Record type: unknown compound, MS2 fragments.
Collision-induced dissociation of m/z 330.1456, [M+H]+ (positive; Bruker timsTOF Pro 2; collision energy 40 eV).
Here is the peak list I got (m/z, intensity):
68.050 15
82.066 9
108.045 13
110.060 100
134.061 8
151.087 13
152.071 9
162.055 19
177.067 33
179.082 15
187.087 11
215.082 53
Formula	C17H19N3O4
Smiles	C(CC(=O)Nc1ccc2c(c1)NC(=O)C(C)O2)c1c(C)noc1C
